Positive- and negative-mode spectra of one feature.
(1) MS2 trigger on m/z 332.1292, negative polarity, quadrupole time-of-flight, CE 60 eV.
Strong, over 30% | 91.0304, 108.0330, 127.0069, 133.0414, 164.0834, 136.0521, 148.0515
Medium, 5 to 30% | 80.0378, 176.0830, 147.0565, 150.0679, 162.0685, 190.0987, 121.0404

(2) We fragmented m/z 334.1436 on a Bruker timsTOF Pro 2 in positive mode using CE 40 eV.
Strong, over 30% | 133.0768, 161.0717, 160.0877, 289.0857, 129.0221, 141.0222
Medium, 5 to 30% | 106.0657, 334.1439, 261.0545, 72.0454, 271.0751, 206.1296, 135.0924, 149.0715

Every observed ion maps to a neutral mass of 333.1365 from 332.1292 as [M-H]-, 333.1363 from 334.1436 as [M+H]+.
Suggest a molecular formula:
C16H20ClN5O
Peak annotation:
from the [M+H]+ precursor, 289.0857 C14H14ClN4O+; 161.0717 C9H9N2O+; 160.0877 C9H10N3+; 133.0768 C8H9N2+; 129.0221 C5H6ClN2+
Structure, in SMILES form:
N(C)(C)C(=O)c1c[nH]nc1C1CCCN(c2ccncc2Cl)C1
Can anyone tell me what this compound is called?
3-[1-(3-chloropyridin-4-yl)piperidin-3-yl]-N,N-dimethyl-1H-pyrazole-4-carboxamide
